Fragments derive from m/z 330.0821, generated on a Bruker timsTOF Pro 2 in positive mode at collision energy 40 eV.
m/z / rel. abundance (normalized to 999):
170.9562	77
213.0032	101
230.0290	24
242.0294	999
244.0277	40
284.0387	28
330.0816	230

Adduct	[M+H]+
Neutral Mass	329.0739
Formula	C13H20BrN3O2
Groups	alcohol; pyrimidine; aryl bromide
Smiles	Cc1nc(C(C)C)nc(NCC2(CO)COC2)c1Br
